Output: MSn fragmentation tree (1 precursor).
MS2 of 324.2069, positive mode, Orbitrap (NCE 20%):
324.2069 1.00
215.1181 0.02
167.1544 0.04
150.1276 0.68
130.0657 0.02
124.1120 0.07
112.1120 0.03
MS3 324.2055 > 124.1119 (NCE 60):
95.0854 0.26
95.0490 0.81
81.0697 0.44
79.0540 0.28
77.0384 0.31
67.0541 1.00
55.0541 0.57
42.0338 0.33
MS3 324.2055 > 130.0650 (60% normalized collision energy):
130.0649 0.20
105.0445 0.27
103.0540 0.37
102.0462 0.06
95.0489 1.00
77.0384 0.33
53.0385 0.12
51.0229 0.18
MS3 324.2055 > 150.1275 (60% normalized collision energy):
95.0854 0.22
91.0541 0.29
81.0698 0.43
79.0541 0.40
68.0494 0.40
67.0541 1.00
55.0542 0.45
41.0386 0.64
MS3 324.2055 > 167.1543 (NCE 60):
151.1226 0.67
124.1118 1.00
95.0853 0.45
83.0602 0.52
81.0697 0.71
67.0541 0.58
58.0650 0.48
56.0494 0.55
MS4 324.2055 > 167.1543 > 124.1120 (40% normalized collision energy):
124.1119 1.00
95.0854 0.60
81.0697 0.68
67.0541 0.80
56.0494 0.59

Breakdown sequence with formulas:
C20H26N3O+ -(C12H12N2O)-> C8H14N+
C20H26N3O+ -(C11H18N2O)-> C9H8N+
C20H26N3O+ -(C10H10N2O)-> C10H16N+
C20H26N3O+ -(C10H7NO)-> C10H19N2+ -(C2H5N)-> C8H14N+
Adduct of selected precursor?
[M+H]+
Neutral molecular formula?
C20H25N3O
What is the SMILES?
O=C(Cc1c[nH]c2ccccc12)N1CC(N2CC3CCCC3C2)C1
Can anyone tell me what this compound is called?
2-(1H-indol-3-yl)-1-(3-{octahydrocyclopenta[c]pyrrol-2-yl}azetidin-1-yl)ethan-1-one
